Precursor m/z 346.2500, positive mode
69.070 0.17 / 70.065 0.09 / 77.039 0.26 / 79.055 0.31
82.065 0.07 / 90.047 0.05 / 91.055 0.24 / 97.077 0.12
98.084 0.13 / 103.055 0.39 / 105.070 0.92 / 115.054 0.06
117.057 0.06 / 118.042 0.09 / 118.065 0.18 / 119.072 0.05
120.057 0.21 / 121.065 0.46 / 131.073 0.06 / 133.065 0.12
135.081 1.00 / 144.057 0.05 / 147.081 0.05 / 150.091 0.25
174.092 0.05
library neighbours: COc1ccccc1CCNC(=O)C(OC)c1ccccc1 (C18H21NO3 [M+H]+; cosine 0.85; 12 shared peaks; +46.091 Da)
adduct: [M+H]+
formula: C20H31N3O2
smiles: COc1ccc(C(CN2CCN(C)CC2)NC(=O)C2CCCC2)cc1
instrument: Bruker timsTOF Pro 2
collision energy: 60 eV
ccs: 193.0
